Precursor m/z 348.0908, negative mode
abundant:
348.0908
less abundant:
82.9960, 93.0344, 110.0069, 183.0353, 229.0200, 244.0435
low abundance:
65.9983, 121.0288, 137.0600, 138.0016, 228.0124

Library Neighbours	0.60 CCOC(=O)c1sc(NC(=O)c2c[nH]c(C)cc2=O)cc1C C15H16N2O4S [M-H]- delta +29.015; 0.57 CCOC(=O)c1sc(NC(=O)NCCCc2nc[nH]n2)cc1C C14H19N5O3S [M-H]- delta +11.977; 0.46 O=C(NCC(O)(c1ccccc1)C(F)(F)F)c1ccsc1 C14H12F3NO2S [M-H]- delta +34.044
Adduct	[M-H]-
Neutral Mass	349.0984
Formula	C17H19NO5S
Fragments	244.0435 C13H10NO2S-, 183.0353 C8H9NO2S-, 137.0600 C8H9O2-, 110.0069 C5H4NS-, 93.0344 C6H5O-
Groups	ester, amide, methoxy, benzene ring, thiophene
Smiles	CCOC(=O)c1sc(NC(=O)c2c(OC)cccc2OC)cc1C
Instrument	Orbitrap ID-X, MSn scans merged into one pseudo-MS2
Collision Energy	merged NCE 20/40/45/60
